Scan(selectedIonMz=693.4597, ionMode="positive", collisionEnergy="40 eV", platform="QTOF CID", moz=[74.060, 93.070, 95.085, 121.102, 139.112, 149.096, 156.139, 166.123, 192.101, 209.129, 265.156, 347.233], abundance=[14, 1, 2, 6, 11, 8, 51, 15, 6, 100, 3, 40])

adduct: [2M+H]+
formula: C20H30N2O3
smiles: c1ccc(OC)cc1CC(C)NC(=O)NC1CCOC2(CCCC2)C1
